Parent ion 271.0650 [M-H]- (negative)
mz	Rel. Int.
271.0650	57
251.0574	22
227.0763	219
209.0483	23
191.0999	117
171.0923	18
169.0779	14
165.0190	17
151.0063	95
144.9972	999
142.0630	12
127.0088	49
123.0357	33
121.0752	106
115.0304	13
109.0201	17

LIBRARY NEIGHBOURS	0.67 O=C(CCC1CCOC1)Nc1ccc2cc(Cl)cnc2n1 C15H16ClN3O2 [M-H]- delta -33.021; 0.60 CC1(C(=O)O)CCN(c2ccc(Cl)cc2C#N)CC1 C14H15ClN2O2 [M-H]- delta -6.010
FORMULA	C12H14ClFN2O2
SMILES	CC1(C(=O)O)CCN(c2ncc(Cl)cc2F)CC1
NAME	1-(5-chloro-3-fluoropyridin-2-yl)-4-methylpiperidine-4-carboxylic acid
INSTRUMENT	Bruker timsTOF Pro 2
COLLISION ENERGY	40 eV
CCS	163.5
